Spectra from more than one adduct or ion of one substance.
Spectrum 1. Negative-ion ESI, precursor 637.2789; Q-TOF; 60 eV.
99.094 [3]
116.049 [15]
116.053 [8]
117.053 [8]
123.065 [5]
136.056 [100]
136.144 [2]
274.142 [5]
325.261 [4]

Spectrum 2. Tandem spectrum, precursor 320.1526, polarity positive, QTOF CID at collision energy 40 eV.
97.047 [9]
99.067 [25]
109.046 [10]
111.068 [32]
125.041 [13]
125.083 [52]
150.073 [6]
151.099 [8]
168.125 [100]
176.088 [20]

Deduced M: 319.1431 from 637.2789 as [2M-H]-; 319.1453 from 320.1526 as [M+H]+.
{"formula": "C15H18FN5O2", "fragments": "from the [M+H]+ precursor, 176.088 C11H11FN+; 125.041 C7H6FO+; 109.046 C7H6F+; 99.067 C3H7N4+; 97.047 C6H6F+", "smiles": "Cn1cnnc1N1CCN(C(C(=O)O)c2ccccc2F)CC1"}
